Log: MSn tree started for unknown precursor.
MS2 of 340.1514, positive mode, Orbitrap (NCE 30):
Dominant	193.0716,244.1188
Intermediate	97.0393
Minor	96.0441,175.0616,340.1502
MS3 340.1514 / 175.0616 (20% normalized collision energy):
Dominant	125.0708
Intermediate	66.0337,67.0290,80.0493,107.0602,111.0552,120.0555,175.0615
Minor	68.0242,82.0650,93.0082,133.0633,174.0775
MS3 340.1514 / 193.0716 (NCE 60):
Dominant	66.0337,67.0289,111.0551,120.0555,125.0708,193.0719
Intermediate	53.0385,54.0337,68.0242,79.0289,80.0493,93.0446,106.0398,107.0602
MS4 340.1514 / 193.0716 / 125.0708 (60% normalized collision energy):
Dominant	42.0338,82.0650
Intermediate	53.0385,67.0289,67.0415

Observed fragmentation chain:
C16H18N7O2+, minus C8H11N3O gives C8H7N4O+
{"adduct": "[M+H]+", "formula": "C16H17N7O2", "smiles": "C1(Oc2ncccn2)CCN(C(=O)c2nc3nc(C)cc(C)n3n2)C1"}
